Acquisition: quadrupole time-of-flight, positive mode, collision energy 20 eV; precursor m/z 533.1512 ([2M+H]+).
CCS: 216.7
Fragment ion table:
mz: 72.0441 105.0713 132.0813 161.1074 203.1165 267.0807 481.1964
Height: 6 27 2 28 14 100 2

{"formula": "C12H14N2O3S", "smiles": "Cc1cccc(CS(=O)(=O)Cc2noc(C)n2)c1"}
